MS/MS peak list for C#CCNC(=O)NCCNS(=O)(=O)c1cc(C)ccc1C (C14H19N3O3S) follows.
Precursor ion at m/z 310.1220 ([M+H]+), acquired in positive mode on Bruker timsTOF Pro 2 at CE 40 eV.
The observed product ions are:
n	m/z	norm. int.	label
1	77.0387	0.05	C6H5+
2	79.0546	0.13
3	103.0551	0.09	C8H7+
4	105.0703	1.00	C8H9+
5	125.0410	0.04	C7H9S+
6	125.0712	0.10	C6H9N2O+
7	153.0372	0.06	C8H9OS+
8	169.0327	0.07	C8H9O2S+
9	212.0742	0.05	C10H14NO2S+
